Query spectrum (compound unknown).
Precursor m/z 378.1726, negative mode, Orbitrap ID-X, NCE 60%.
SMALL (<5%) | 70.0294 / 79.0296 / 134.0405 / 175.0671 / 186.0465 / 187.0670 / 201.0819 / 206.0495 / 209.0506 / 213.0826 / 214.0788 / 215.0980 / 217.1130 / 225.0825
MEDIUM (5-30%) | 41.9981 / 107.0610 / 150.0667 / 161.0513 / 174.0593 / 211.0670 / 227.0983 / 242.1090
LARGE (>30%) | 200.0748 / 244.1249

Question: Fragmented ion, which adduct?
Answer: [M-H]-
Question: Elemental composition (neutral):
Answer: C21H22FN5O
Question: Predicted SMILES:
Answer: c1(C2CCCCN2C(=O)CCc2cncnc2)ncc(-c2cccc(F)c2)[nH]1
Question: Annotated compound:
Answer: 1-{2-[4-(3-fluorophenyl)-1H-imidazol-2-yl]piperidin-1-yl}-3-(pyrimidin-5-yl)propan-1-one
